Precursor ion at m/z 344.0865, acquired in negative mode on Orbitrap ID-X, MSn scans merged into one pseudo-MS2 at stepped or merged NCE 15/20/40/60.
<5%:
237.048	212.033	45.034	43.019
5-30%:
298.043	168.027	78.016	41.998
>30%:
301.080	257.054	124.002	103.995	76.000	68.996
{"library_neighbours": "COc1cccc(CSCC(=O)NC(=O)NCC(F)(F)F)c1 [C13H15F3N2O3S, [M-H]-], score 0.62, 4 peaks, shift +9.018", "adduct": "[M-H]-", "candidate_formulas": "C14H14F3N3O4 (+0.4 ppm), C11H19Cl2F2N5O (+0.9 ppm), C16H18ClF2NO3 (-1.6 ppm), C17H13F2N3O3 (+3.7 ppm); 45 CHNOPSFCl formulas within 5 ppm", "formula": "C14H14F3N3O4", "diagnostic_ions": "41.998 = cyanate", "smiles": "CCOC(=O)NC1(C(F)(F)F)NC(=O)N(c2ccc(C)cc2)C1=O", "name": "ethyl N-[1-(4-methylphenyl)-2,5-dioxo-4-(trifluoromethyl)imidazolidin-4-yl]carbamate"}
